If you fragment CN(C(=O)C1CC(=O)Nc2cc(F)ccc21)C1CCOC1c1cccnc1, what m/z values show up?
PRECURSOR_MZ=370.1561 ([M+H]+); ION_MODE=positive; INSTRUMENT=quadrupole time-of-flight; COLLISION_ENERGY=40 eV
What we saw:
m/z  Height  annotation
86.061  0.07  C4H8NO+
92.050  0.05
118.066  0.04  C8H8N+
120.081  0.09
130.066  0.05  C9H8N+
131.053  0.04
146.040  0.23  C9H5FN+
148.076  0.61  C9H10NO+
149.108  0.11
161.108  0.15  C10H13N2+
164.051  1.00  C9H7FNO+
179.118  0.34  C10H15N2O+
285.104  0.15  C16H14FN2O2+
370.158  0.06  C20H21FN3O3+
CCS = 181.1
